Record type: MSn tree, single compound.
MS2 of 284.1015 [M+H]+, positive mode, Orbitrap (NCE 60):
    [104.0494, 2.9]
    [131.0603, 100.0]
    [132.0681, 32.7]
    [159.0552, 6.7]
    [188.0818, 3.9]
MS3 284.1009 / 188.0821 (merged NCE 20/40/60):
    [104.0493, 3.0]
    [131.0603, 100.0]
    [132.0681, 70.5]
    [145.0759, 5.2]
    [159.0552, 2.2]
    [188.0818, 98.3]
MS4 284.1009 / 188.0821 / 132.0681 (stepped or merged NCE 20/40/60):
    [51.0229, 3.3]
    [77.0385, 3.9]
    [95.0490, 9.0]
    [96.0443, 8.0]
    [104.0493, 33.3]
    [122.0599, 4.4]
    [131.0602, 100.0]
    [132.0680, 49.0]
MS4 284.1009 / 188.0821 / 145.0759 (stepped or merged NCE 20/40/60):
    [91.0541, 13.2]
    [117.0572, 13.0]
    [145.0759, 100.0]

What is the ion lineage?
C13H13F3N3O+, minus C3H3F3 gives C10H10N3O+, minus C2H2NO gives C8H8N2+
C13H13F3N3O+, minus C3H3F3 gives C10H10N3O+, minus CHNO gives C9H9N2+
Candidate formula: C13H12F3N3O. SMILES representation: O=C(Cc1c[nH]c2ncccc12)N1CC(C(F)(F)F)C1.
